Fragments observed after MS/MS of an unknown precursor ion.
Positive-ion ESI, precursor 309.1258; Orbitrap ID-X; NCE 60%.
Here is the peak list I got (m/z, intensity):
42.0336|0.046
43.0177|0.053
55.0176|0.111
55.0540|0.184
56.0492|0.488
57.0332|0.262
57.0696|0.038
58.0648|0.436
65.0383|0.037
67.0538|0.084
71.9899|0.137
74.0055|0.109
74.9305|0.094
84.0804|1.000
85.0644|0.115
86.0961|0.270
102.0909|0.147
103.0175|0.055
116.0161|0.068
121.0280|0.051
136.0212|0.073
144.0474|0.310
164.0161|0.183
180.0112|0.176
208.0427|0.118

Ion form [M+H]+; neutral M computed as 309.1258 - 1.0073 = 308.1185.
For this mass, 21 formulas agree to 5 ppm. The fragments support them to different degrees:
C10H21ClN6OS -0.3 ppm, 90%
C9H21N6O2PS +0.3 ppm, 89%
C15H20N2O3S -3.1 ppm, 98%
In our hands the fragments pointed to C15H20N2O3S: -3.1 ppm, RDBE 7.
Explaining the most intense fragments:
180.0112 C8H6NO2S+, loss of C7H15NO
164.0161 C8H6NOS+, loss of C7H15NO2
144.0474 C6H10NOS+, loss of C9H11NO2
86.0961 C5H12N+, loss of C10H9NO3S
84.0804 C5H10N+, loss of C10H11NO3S; tetrahydropyridinium (piperidine type)
58.0648 C3H8N+, loss of C12H13NO3S
57.0332 C3H5O+, loss of C12H16N2O2S
56.0492 C3H6N+, loss of C12H15NO3S
55.0540 C4H7+, loss of C11H14N2O3S
Bond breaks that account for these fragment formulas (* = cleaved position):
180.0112 *OC(=O)c1ccc(NC(*)=S)cc1
164.0161 *C(=O)c1ccc(NC(*)=S)cc1
144.0474 *C(=S)N1CCC(O)CC1
86.0961 *C1CCN(*)CC1
This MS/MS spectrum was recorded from CCOC(=O)c1ccc(NC(=S)N2CCC(O)CC2)cc1, which has the formula C15H20N2O3S.
